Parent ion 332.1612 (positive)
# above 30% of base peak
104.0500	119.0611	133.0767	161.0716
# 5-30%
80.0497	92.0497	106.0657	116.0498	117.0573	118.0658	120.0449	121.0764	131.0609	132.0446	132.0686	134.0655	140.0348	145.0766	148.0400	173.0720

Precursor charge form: [M+H]+. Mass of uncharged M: 331.1532. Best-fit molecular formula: C17H21N3O4. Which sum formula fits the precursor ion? C17H22N3O4+. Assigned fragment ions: 161.0716 C9H9N2O+; 133.0767 C8H9N2+; 119.0611 C7H7N2+; 104.0500 C7H6N+; 80.0497 C5H6N+. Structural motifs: amide, lactam, pyridine, morpholine, pyrrolidine. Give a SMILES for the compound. CN1C(=O)COC(C(=O)N2CCC3(COC3)C2)C1c1cccnc1. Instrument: Bruker timsTOF Pro 2. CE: 60 eV. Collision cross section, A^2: 186.7.
